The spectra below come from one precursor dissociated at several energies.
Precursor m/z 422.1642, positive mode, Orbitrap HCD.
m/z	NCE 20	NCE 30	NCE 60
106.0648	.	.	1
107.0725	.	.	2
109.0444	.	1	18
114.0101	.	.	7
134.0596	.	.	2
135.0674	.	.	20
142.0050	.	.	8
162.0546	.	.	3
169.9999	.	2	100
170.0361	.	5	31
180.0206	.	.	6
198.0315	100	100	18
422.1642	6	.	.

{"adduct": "[M+H]+", "fragments": "198.0315 C9H9ClNO2+, 109.0444 C7H6F+", "formula": "C21H25ClFN3O3", "class": "Phenol ethers / Aminophenyl ethers", "name": "Mosapride", "smiles": "CCOc1cc(N)c(Cl)cc1C(=O)NCC1CN(Cc2ccc(F)cc2)CCO1"}
